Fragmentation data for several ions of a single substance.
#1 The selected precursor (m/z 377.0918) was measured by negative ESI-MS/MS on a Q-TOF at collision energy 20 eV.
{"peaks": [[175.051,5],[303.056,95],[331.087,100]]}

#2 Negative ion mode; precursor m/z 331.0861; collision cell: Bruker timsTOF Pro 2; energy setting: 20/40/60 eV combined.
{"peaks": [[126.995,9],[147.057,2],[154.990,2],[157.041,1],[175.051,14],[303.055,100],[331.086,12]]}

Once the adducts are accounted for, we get 332.0936 from 377.0918 as [M+HCOO]-; 332.0934 from 331.0861 as [M-H]-.
Formula	C17H17ClN2O3
Fragments	from the [M-H]- precursor, 303.055 C15H12ClN2O3-; 175.051 C9H7N2O2-; 126.995 C6H4ClO-
Smiles	CCOc1cc(Cl)ccc1C(=O)NCc1cccc(C(N)=O)c1
